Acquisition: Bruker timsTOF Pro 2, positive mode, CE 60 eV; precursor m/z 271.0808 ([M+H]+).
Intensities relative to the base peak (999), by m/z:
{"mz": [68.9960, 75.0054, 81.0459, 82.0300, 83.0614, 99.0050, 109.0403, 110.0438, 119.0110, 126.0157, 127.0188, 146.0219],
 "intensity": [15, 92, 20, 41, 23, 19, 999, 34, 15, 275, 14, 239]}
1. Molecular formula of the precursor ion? C11H10F3N4O+
2. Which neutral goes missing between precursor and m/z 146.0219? C5H7N3O
3. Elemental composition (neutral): C11H9F3N4O
4. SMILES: c1(C(=O)Nc2cc(C(F)(F)F)ccn2)ccnn1C
5. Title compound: 1-methyl-N-[4-(trifluoromethyl)pyridin-2-yl]-1H-pyrazole-5-carboxamide
